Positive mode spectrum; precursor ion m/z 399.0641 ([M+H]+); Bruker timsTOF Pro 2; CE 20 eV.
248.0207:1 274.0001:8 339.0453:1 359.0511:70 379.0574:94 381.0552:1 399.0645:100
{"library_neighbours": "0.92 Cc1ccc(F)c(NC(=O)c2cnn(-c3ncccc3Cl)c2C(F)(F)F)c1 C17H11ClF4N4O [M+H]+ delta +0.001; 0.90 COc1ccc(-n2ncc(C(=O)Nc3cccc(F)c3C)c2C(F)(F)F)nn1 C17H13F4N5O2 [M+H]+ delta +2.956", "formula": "C17H11ClF4N4O", "precursor_ion": "C17H12ClF4N4O+", "fragments": "379.0574 C17H11ClF3N4O+, 359.0511 C17H10ClF2N4O+, 274.0001 C10H4ClF3N3O+", "smiles": "c1(Cl)cccnc1-n1ncc(C(=O)Nc2cc(C)cc(F)c2)c1C(F)(F)F", "name": "1-(3-chloropyridin-2-yl)-N-(3-fluoro-5-methylphenyl)-5-(trifluoromethyl)-1H-pyrazole-4-carboxamide"}
